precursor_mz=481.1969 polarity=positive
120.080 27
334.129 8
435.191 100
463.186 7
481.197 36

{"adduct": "[M+H]+", "neutral_mass": "480.1897", "formula": "C26H28N2O7", "smiles": "CC(=O)N1CCC2(CC1)CC(=O)c1ccc(OCC(=O)NC(Cc3ccccc3)C(=O)O)cc1O2", "instrument": "Orbitrap ID-X", "collision_energy": "NCE 20%"}
